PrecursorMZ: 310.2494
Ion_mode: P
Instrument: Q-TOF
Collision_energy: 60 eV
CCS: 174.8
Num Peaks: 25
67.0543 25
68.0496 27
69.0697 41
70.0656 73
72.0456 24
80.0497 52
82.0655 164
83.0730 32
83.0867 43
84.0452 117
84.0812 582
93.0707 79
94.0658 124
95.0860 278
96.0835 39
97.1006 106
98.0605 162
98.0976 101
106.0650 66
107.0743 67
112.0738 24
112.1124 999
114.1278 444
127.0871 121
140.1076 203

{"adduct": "[M+H]+", "precursor_ion": "C17H32N3O2+", "fragments": "114.1278 C7H16N+; 112.1124 C7H14N+; 84.0812 C5H10N+", "diagnostic_ions": "84.0812 = tetrahydropyridinium (piperidine type)", "formula": "C17H31N3O2", "rdbe": "4", "smiles": "CC(C)C(=O)N1CCC(NC(=O)N2CCCCCCC2)CC1"}
